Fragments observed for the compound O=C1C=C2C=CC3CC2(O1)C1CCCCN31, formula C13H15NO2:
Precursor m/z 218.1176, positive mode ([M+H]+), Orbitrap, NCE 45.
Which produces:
Product m/z	56.049	82.065	84.080	218.118
Intensity	80	53	999	84
assignment	C3H6N+	C5H8N+	C5H10N+	C13H16NO2+
